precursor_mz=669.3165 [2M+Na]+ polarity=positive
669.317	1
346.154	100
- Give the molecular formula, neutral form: C19H21N3O2
- MS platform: Bruker timsTOF Pro 2
- Which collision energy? 20/40/60 eV combined
- Collision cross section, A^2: 261.2
